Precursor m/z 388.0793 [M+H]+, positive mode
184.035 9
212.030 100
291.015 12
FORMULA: C18H17N3O3S2
FRAGMENTS: 291.015 C14H11O3S2+; 184.035 C12H8S+
RDBE: 12
GROUPS: amide; sulfone; benzene ring; pyrazole
SMILES: Cn1cc(NC(=O)c2ccccc2Sc2ccc(S(C)(=O)=O)cc2)cn1
INSTRUMENT: Bruker timsTOF Pro 2
COLLISION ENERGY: 40 eV
CCS: 177.3
